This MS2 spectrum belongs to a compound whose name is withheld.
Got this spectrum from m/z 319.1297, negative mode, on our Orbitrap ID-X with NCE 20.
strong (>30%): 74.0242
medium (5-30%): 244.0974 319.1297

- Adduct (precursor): [M-H]-
- Molecule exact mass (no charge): 320.1372
- Any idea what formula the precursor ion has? C16H19N2O5-
- Any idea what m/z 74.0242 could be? C2H4NO2-
- Which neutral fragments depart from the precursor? C2H5NO2 (glycine) to 244.0974
- Are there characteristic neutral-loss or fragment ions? 74.0242 = glycinate
- What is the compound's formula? C16H20N2O5
- Identify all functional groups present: carboxylic acid; amide; benzene ring
- What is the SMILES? C(C(=O)NCC(=O)O)c1ccc(NC(=O)C2CCCCO2)cc1
